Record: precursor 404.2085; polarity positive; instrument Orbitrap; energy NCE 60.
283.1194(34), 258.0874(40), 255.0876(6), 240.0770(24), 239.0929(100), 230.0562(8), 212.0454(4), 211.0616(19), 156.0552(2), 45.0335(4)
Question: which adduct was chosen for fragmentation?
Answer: [M+H]+
Question: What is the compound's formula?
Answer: C23H25N5O2
Question: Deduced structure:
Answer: CCN(CCNC(=O)c1cc2c(=O)n(CC)c3ccccc3n2n1)c1ccccc1
Question: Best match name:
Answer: 5-ETHYL-N-{2-[ETHYL(PHENYL)AMINO]ETHYL}-4-OXO-4H,5H-PYRAZOLO[1,5-A]QUINOXALINE-2-CARBOXAMIDE
